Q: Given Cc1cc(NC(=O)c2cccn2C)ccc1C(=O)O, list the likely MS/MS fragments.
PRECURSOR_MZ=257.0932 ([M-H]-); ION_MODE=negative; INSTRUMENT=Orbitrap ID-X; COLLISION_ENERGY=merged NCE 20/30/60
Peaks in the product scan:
> 30 %: 213.0451 213.1028 257.0925
5–30 %: 41.9981
≤ 5 %: 123.0562 193.0389
